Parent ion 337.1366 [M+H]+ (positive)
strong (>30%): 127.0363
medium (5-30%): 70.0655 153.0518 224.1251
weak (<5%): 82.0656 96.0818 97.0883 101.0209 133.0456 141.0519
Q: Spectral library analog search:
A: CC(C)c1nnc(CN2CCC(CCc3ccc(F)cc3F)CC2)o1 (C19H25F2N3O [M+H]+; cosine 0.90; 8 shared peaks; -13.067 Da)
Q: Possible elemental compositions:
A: C18H22FO3P (+0.8 ppm), C9H20ClF3N6O2 (+1.4 ppm), C17H18F2N2O3 (+2.3 ppm), C16H23ClF2O3 (-3.1 ppm); 64 CHNOPSFCl formulas within 10 ppm
Q: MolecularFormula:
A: C17H18F2N2O3
Q: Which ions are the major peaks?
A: 224.1251 C13H16F2N+; 153.0518 C9H7F2+; 127.0363 C7H5F2+; 96.0818 C6H10N+; 70.0655 C4H8N+
Q: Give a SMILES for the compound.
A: O=C(O)c1coc(CN2CCC(Cc3c(F)cccc3F)CC2)n1
Q: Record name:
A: 2-({4-[(2,6-difluorophenyl)methyl]piperidin-1-yl}methyl)-1,3-oxazole-4-carboxylic acid
Q: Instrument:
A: Bruker timsTOF Pro 2
Q: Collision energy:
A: 60 eV
Q: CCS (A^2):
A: 180.9
